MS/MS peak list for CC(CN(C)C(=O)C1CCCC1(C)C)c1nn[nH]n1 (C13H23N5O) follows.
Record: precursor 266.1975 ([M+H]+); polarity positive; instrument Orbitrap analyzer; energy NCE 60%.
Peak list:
mass/charge  Abundance  label
97.1009  29  C7H13+
69.0696  6  C5H9+
55.0540  100  C4H7+
44.0494  25  C2H6N+
